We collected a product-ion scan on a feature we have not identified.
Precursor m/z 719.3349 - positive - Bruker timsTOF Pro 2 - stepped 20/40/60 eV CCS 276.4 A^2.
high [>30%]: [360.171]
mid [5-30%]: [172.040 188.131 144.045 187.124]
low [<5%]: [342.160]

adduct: [2M+H]+
formula: C22H21N3O2
rdbe: 14
groups: amide; aniline nitrogen; benzene ring; pyridine; piperidine
smiles: O=C(c1cc2ccccc2c(=O)[nH]1)N1CC2CCCCN2c2ccccc21
